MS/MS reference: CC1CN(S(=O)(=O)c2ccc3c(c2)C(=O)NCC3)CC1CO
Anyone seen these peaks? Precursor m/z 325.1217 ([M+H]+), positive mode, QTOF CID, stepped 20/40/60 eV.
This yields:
325.123 | 100 / 307.112 | 93 / 146.061 | 83 / 118.066 | 45 /
210.023 | 20 / 91.055 | 17 / 96.082 | 10 / 117.058 | 7 /
239.049 | 6 / 114.092 | 5 / 212.039 | 5 / 97.089 | 2
